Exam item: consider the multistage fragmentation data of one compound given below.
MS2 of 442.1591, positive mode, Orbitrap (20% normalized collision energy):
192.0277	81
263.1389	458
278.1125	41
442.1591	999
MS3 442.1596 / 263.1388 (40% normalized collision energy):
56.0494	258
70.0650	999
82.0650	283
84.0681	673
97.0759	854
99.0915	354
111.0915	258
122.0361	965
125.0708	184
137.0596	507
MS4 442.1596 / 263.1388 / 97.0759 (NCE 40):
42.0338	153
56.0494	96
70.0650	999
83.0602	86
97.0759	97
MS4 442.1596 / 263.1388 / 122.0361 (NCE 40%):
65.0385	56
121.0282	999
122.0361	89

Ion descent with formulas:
C23H25FN3O3S+, minus C9H6FNS gives C14H19N2O3+, minus C9H10O3 gives C5H9N2+
C23H25FN3O3S+, minus C9H6FNS gives C14H19N2O3+, minus C7H13N2O gives C7H6O2+
What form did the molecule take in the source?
[M+H]+
Which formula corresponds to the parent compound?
C23H24FN3O3S
Q: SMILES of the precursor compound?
COc1ccccc1OCC(=O)N1CCN(Cc2nc(-c3ccc(F)cc3)cs2)CC1
